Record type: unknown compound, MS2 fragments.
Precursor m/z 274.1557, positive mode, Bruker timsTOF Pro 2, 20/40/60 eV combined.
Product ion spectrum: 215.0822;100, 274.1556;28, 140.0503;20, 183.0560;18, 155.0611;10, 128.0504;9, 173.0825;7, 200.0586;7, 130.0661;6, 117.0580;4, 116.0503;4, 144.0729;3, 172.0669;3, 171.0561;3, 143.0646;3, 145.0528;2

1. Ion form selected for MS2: [M+H]+
2. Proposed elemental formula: C15H19N3O2
3. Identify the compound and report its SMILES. CCN(C)C(=O)NCc1cc(OC)nc2ccccc12
4. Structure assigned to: 3-ethyl-1-[(2-methoxyquinolin-4-yl)methyl]-3-methylurea
